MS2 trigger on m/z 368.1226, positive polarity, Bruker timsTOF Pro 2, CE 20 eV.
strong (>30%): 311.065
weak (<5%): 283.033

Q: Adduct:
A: [M+H]+
Q: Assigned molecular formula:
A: C17H16F3N3O3
Q: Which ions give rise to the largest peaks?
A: 311.065 C14H10F3N2O3+; 283.033 C12H6F3N2O3+
Q: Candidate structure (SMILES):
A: CCOC(=O)c1cnn(-c2ccc(C(=O)NC3CC3)cc2)c1C(F)(F)F
